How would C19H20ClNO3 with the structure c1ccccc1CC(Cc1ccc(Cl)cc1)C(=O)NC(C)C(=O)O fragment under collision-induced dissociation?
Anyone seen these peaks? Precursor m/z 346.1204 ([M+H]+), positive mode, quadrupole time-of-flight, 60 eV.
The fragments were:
│ Ion m/z │ norm. int. │ label │
│ 89.039 │ 15 │ C7H5+ │
│ 91.055 │ 75 │ C7H7+ │
│ 99.000 │ 9 │  │
│ 115.055 │ 9 │ C9H7+ │
│ 116.062 │ 12 │ C9H8+ │
│ 117.069 │ 7 │ C9H9+ │
│ 125.016 │ 100 │ C7H6Cl+ │
│ 151.031 │ 5 │ C9H8Cl+ │
Collision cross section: 179.3
